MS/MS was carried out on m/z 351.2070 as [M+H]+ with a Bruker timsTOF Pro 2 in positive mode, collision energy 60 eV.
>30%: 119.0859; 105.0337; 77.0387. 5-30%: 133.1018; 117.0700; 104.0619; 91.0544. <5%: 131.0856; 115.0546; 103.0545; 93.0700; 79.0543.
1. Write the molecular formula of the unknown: C22H26N2O2
2. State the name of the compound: 1-(4-benzoylpiperazin-1-yl)-3-(2,4-dimethylphenyl)propan-1-one
3. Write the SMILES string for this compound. Cc1ccc(CCC(=O)N2CCN(C(=O)c3ccccc3)CC2)c(C)c1
